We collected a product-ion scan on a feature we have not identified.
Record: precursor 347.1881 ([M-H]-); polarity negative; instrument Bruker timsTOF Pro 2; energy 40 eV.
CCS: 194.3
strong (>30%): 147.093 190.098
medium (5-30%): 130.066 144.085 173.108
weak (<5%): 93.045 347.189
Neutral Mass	348.1950
Precursor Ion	C21H23N4O-
Fragments	190.098 C10H12N3O-; 173.108 C11H13N2-; 147.093 C9H11N2-
Formula	C21H24N4O
Rdbe	12
Groups	amide; benzene ring; pyridine; indole
Smiles	Cc1ccc2c(CCNC(=O)c3ccc(NCC4CC4)nc3)c[nH]c2c1
Name	6-[(cyclopropylmethyl)amino]-N-[2-(6-methyl-1H-indol-3-yl)ethyl]pyridine-3-carboxamide
